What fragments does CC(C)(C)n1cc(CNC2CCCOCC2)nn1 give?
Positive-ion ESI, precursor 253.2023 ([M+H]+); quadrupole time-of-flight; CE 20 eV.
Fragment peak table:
81.0708 16 C6H9+
99.0671 3 C3H7N4+
99.0813 13 C6H11O+
108.0815 3 C7H10N+
110.0971 8 C7H12N+
152.1079 4
169.1343 6
197.1403 100 C9H17N4O+
253.2028 81 C13H25N4O+
